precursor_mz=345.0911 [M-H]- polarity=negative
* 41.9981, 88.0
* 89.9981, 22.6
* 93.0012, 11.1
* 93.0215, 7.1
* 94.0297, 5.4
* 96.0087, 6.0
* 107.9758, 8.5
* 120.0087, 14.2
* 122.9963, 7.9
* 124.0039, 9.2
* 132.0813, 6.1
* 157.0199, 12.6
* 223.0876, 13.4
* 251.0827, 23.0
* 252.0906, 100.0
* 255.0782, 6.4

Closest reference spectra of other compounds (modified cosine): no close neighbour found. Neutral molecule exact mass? 346.0987. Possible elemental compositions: C15H20FO6P (+0.6 ppm), C17H18N2O4S (-1.0 ppm), C13H22F3O3PS (+1.3 ppm), C10H18N8O2S2 (-3.0 ppm), C17H21ClF2OS (+4.1 ppm); 48 CHNOPSFCl formulas within 5 ppm. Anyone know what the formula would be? C17H18N2O4S. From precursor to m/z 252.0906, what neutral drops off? C2H5O2S. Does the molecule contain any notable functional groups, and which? amide; sulfone; benzene ring; pyridine. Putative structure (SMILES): CCS(=O)(=O)c1c[nH]c(=O)c(C(=O)N2CCCc3ccccc32)c1. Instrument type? Orbitrap ID-X. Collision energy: NCE 60%.
